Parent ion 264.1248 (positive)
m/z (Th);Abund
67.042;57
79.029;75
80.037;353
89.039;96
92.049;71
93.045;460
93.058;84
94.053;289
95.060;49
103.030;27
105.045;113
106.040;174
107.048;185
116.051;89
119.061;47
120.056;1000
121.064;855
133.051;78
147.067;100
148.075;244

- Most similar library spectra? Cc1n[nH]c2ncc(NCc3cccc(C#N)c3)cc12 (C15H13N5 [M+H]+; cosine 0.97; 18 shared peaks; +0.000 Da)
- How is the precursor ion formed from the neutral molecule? [M+H]+
- What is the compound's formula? C15H13N5
- Main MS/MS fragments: 148.075 C7H8N4+; 147.067 C7H7N4+; 133.051 C6H5N4+; 120.056 C6H6N3+; 116.051 C8H6N+; 89.039 C7H5+
- What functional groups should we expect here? nitrile, benzene ring, pyridine, pyrazole
- Which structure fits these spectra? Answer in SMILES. Cc1n[nH]c2ncc(NCc3ccc(C#N)cc3)cc12
- Instrument: Bruker timsTOF Pro 2
- CE: 60 eV
- CCS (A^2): 170.1
